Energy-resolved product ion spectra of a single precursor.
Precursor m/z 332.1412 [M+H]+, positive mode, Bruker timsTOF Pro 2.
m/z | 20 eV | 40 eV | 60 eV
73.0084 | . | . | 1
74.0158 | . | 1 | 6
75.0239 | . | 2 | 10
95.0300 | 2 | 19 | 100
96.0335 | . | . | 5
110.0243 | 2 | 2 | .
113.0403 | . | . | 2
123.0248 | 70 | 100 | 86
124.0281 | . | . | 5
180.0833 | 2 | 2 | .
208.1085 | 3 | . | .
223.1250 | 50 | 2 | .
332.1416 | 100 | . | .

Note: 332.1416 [C17H19FN3O3+] is the top peak at low CE, replaced by 95.0300 [C6H4F+] once the energy is high.
Q: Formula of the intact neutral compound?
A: C17H18FN3O3
Q: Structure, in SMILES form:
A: O=C(Cc1ccon1)N1CCCN(C(=O)c2ccc(F)cc2)CC1
